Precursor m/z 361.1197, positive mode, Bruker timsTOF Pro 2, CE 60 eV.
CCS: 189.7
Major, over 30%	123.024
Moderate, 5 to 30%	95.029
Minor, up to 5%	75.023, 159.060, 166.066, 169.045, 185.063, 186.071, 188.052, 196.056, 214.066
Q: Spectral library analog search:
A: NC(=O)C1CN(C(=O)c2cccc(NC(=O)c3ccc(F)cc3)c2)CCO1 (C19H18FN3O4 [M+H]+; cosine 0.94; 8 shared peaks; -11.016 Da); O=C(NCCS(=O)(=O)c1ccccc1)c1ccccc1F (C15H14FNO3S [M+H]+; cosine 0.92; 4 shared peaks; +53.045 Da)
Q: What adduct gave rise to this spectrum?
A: [M+H]+
Q: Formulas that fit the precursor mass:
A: C14H13F5N6 (+0.7 ppm), C18H17FN2O5 (+0.8 ppm), C11H17FN8O3S (-1.1 ppm), C14H18F6N2S (+8.1 ppm); 114 CHNOPSFCl formulas within 10 ppm
Q: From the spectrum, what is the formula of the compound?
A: C18H17FN2O5
Q: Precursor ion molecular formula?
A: C18H18FN2O5+
Q: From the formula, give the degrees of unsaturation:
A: 11
Q: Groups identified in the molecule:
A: ester, amide, alcohol, methoxy, benzene ring, aryl fluoride
Q: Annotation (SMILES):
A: COC(=O)C(O)CNC(=O)c1cccc(NC(=O)c2ccc(F)cc2)c1
